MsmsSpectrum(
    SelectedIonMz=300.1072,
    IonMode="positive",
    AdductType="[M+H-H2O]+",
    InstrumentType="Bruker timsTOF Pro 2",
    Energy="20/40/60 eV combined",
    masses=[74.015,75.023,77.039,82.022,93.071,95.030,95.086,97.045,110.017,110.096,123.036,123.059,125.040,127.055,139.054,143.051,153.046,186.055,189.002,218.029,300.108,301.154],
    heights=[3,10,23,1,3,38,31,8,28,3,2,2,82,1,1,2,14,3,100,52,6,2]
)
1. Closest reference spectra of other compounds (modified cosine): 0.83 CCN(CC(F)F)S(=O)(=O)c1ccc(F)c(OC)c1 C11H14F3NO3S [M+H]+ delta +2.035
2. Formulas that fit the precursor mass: C14H20FNO4S (+2.5 ppm), C11H18F3NO6 (+5.9 ppm), C11H20N5O2PS (+9.3 ppm); 46 CHNOPSFCl formulas within 10 ppm
3. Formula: C14H20FNO4S
4. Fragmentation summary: 218.029 C8H9FNO3S+, 189.002 C7H6FO3S+, 125.040 C7H6FO+, 95.086 C7H11+, 95.030 C6H4F+
5. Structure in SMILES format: COc1cc(S(=O)(=O)NCC2CCCCC2O)ccc1F
